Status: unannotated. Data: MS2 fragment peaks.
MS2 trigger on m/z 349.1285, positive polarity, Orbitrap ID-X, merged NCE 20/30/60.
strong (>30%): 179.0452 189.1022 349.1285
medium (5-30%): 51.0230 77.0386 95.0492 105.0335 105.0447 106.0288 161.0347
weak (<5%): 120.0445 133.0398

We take [M+H]+, so the intact neutral weighs 349.1285 - 1.0073 = 348.1212 Da.
Searched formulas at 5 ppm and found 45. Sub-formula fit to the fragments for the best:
C11H20N6O5S -1.0 ppm, 98%
C19H16N4O3 -2.9 ppm, 100%
C10H18FN8O3P -3.2 ppm, 100%
C12H21N4O6P +3.9 ppm, 98%
Fragment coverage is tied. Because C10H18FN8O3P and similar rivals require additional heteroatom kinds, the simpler C19H16N4O3 is chosen (-2.9 ppm; RDBE 14).
Fragments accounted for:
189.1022 C11H13N2O+, loss of C8H4N2O2
161.0347 C8H5N2O2+, loss of C11H12N2O
105.0447 C6H5N2+, loss of C13H12N2O3
105.0335 C7H5O+, loss of C12H12N4O2
77.0386 C6H5+, loss of C13H12N4O3; phenyl
Interpreted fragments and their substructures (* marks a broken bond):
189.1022 *Nc1cccc(-c2nc(C)c(C)o2)c1
161.0347 *C(=O)c1cc(-c2ccco2)[nH]n1
77.0386 *c1cccc(*)c1
Record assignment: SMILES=Cc1nc(-c2cccc(NC(=O)c3cc(-c4ccco4)[nH]n3)c2)oc1C; formula=C19H16N4O3
Some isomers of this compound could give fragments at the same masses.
